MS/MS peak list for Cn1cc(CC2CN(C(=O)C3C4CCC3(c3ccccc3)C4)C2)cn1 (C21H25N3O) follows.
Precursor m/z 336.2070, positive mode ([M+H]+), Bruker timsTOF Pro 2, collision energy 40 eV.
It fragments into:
tall: 91.0547 95.0614 105.0703 128.0624 129.0700 135.0919 141.0703 143.0857
